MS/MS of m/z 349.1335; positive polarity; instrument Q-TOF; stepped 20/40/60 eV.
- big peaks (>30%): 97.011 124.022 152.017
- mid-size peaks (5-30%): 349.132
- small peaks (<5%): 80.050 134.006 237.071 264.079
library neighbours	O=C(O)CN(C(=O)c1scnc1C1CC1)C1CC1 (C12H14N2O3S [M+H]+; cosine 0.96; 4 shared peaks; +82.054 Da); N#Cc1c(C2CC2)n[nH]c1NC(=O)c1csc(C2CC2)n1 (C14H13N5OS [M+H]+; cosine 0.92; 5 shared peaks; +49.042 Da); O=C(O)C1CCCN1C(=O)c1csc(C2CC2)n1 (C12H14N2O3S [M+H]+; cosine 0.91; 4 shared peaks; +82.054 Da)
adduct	[M+H]+
neutral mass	348.1256
formula	C16H20N4O3S
rdbe	9
name	4-(4-cyclopropyl-1,3-thiazole-5-carbonyl)-3-[5-(propan-2-yl)-1,3,4-oxadiazol-2-yl]morpholine
smiles	CC(C)c1nnc(C2COCCN2C(=O)c2scnc2C2CC2)o1
